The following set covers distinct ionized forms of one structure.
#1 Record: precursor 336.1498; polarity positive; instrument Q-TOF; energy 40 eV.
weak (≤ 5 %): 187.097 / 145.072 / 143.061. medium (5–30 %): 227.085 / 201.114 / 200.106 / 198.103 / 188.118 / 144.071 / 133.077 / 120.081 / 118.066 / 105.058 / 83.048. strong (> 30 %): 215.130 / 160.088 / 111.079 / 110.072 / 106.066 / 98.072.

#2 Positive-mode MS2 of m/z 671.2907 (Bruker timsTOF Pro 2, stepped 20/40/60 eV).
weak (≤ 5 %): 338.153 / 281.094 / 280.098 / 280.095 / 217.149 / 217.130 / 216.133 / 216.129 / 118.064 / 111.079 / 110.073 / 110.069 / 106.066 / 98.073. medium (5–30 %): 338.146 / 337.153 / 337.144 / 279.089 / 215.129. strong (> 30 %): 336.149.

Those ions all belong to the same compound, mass 335.1425 from 336.1498 as [M+H]+; 335.1417 from 671.2907 as [2M+H]+.
Question: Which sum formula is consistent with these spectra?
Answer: C15H21N5O2S
Question: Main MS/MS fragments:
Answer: from the [2M+H]+ precursor, 336.149 C15H22N5O2S+; 215.129 C12H15N4+; 118.064 C8H8N+; 98.073 C4H8N3+
Question: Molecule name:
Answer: N-cyclopropyl-3-{[(5-ethyl-1H-1,2,4-triazol-3-yl)methyl]amino}-2-methylbenzene-1-sulfonamide
Question: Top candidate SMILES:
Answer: CCc1nc(CNc2cccc(S(=O)(=O)NC3CC3)c2C)n[nH]1
